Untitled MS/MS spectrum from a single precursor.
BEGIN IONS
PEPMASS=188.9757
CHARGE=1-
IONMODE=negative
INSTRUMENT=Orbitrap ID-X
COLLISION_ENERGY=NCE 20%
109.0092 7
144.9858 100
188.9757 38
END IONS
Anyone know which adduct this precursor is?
[M-H]-
Assign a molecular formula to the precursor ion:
C7H3ClFO3-
Annotate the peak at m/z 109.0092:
C6H2FO-
Molecular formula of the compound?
C7H4ClFO3
Please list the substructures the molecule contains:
carboxylic acid; phenol; benzene ring; aryl fluoride; aryl chloride
Structure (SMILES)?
c1(O)c(Cl)cc(F)cc1C(=O)O
